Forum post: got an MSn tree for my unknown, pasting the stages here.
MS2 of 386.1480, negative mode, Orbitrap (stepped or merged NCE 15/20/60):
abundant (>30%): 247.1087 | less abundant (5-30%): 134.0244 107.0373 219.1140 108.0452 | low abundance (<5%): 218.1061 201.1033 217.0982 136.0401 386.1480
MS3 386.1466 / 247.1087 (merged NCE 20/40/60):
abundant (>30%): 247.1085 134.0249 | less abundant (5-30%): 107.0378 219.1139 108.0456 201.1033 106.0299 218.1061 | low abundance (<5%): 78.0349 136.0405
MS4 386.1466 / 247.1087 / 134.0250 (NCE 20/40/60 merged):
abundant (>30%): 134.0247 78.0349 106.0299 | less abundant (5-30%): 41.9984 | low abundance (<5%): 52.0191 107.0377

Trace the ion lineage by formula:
C18H20N5O5-, minus C5H5N3O2 gives C13H15N2O3-, minus C6H11NO gives C7H4NO2-
Ion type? [M-H]-
Neutral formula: C18H21N5O5
Report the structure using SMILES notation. Cc1noc(CNC(=O)N2CCC(C(=O)Nc3ccc4c(c3)OCO4)CC2)n1
